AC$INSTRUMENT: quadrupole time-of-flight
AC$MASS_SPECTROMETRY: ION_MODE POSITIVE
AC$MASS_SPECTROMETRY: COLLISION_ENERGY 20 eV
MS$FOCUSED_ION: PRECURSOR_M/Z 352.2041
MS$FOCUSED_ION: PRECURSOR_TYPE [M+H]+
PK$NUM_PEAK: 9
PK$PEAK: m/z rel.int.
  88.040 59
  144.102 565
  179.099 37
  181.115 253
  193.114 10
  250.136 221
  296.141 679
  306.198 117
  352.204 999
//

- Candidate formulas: C13H30ClN7S (-1.1 ppm), C18H26FN3O3 (+2.9 ppm), C16H28F3N3S (+3.5 ppm), C16H23F2N7 (-4.2 ppm), C18H29ClF3N (+7.9 ppm); 33 CHNOPSFCl formulas within 10 ppm
- Anyone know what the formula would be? C18H26FN3O3
- Parent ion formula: C18H27FN3O3+
- Putative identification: 2-[(butan-2-yl)({2-[4-(2-fluorophenyl)piperazin-1-yl]-2-oxoethyl})amino]acetic acid
- Structure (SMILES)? CCC(C)N(CC(=O)O)CC(=O)N1CCN(c2ccccc2F)CC1
